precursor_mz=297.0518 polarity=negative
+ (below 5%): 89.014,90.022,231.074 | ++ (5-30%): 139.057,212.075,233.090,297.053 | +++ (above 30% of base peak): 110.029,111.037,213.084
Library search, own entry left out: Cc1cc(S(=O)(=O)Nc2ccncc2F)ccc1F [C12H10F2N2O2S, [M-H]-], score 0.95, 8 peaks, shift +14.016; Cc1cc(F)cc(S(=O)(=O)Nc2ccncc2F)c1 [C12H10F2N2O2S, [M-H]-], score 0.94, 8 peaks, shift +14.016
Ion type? [M-H]-
Molecular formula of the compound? C13H12F2N2O2S
Interpreted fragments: 111.037 C5H4FN2-
Proposed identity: 4-fluoro-N-(3-fluoropyridin-4-yl)-3,5-dimethylbenzene-1-sulfonamide
2D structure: Cc1cc(S(=O)(=O)Nc2ccncc2F)cc(C)c1F
Which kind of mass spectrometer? Bruker timsTOF Pro 2
Collision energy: 40 eV
Collision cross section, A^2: 164.0
